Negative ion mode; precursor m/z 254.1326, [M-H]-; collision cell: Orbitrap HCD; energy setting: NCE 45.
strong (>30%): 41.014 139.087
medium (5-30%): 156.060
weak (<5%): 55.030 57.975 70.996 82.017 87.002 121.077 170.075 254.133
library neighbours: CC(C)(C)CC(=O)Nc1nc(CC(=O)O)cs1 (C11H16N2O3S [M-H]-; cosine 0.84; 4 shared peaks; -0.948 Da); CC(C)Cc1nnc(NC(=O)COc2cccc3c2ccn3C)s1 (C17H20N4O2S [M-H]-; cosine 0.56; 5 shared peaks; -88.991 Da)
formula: C12H21N3OS
smiles: CC(C)(C)c1nsc(NCC2(O)CCCC2)n1
